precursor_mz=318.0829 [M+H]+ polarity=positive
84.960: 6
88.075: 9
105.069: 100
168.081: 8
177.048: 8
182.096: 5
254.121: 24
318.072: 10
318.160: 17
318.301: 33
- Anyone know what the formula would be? C13H19NO4S2
- Assigned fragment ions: 105.069 C8H9+
- What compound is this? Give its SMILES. Cc1cccc(CS(=O)(=O)N2CCC(S(C)(=O)=O)C2)c1
- MS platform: Orbitrap ID-X
- Collision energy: merged NCE 20/60
